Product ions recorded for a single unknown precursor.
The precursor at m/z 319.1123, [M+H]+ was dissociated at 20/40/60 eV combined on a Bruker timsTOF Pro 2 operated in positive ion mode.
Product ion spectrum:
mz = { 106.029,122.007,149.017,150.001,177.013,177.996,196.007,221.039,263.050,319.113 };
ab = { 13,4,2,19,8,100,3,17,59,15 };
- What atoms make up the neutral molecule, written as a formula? C16H18N2O3S
- Which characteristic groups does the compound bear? amide, morpholine, furan, thiazole
- Suggested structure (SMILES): O=C(c1csc(-c2ccoc2)n1)N1CCOCC1CC1CC1
